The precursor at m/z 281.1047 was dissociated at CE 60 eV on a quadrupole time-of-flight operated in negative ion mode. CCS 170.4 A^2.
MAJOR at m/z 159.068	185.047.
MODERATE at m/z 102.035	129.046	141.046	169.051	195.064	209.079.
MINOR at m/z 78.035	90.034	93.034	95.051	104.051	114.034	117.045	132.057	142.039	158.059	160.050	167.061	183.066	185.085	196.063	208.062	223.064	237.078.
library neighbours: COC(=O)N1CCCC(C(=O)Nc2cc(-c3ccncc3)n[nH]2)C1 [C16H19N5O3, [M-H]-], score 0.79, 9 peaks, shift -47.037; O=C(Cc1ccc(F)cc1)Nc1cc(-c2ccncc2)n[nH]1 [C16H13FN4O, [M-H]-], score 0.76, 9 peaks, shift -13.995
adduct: [M-H]-
neutral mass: 282.1117
formula: C15H14N4O2
fragments: 185.047 C9H5N4O-, 169.051 C9H5N4-, 159.068 C8H7N4-, 129.046 C8H5N2-
smiles: o1c(C)cc(C(=O)Nc2cc(-c3cccnc3)n[nH]2)c1C
